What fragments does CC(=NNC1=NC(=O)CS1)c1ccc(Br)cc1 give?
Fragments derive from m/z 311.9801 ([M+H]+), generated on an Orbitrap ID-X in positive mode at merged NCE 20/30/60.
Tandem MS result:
pico 75.0228 intens. 2 <C6H3+>
pico 76.0306 intens. 3 <C6H4+>
pico 94.0412 intens. 10
pico 154.9492 intens. 4 <C6H4Br+>
pico 172.9596 intens. 26
pico 182.9551 intens. 53
pico 195.9756 intens. 100 <C8H7BrN+>
pico 311.9802 intens. 54 <C11H11BrN3OS+>
